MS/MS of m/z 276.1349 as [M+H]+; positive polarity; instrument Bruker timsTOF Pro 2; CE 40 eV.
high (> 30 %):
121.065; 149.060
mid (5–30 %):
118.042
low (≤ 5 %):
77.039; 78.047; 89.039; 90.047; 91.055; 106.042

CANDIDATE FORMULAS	C14H17N3O3 (+2.3 ppm), C12H14FN7 (-6.7 ppm), C14H17F4N (-7.6 ppm); 17 CHNOPSFCl formulas within 10 ppm
FORMULA	C14H17N3O3
FRAGMENTS	149.060 C9H9O2+, 121.065 C8H9O+, 91.055 C7H7+
SMILES	COC(=O)c1ccc(CNc2nnc(C(C)C)o2)cc1
